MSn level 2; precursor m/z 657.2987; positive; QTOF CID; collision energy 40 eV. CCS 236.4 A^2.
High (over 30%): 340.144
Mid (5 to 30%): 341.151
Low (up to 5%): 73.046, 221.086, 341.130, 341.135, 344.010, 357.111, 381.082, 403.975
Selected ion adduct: [2M+Na]+. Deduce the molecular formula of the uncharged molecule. C17H20FN3O2. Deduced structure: Cc1cc(C)n(CC(=O)N2CC(O)CC2c2ccc(F)cc2)n1.
